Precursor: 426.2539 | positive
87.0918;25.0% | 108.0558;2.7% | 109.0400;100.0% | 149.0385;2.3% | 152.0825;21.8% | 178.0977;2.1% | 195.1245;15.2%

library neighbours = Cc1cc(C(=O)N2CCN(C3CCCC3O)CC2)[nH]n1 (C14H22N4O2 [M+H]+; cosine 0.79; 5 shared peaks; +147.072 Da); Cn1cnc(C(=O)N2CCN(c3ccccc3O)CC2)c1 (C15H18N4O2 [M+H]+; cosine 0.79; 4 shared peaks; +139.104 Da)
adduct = [M+H]+
formula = C20H35N5O3S
fragments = 195.1245 C9H15N4O+; 152.0825 C7H10N3O+; 109.0400 C5H5N2O+; 87.0918 C4H11N2+
smiles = n1c(C(=O)N2CCN(S(=O)(=O)N(C)C3CCCCC3)CC2)cc(C)n1C(C)(C)C
instrument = Bruker timsTOF Pro 2
collision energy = 60 eV
ccs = 201.7
